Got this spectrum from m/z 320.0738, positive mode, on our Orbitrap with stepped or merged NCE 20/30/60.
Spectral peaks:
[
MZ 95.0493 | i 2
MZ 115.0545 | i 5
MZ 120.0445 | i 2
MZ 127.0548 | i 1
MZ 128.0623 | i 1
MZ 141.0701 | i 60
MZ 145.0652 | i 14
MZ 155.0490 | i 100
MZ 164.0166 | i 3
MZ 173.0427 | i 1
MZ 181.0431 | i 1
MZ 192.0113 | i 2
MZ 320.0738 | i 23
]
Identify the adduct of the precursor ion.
[M+H]+
Q: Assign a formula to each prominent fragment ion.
155.0490 C11H7O+, 141.0701 C11H9+
What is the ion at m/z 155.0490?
C11H7O+
Formula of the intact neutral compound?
C19H13NO2S
Notes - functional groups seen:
ketone, thioether, benzene ring
Structure, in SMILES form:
O=C(CSc1nc2ccccc2o1)c1ccc2ccccc2c1
